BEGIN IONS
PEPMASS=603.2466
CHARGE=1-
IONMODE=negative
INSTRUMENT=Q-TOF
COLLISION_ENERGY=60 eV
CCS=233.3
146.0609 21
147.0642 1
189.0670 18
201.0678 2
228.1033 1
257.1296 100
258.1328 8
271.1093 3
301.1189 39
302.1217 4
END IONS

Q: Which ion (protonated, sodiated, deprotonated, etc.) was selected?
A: [2M-H]-
Q: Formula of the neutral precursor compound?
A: C16H18N2O4
Q: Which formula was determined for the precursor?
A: C32H35N4O8-
Q: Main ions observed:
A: 301.1189 C16H17N2O4-; 257.1296 C15H17N2O2-; 146.0609 C9H8NO-
Q: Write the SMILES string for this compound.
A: c1c(C(=O)N2CCC(C)(C(=O)O)C2)ccc2c1CCC(=O)N2
Q: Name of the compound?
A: 3-methyl-1-(2-oxo-1,2,3,4-tetrahydroquinoline-6-carbonyl)pyrrolidine-3-carboxylic acid
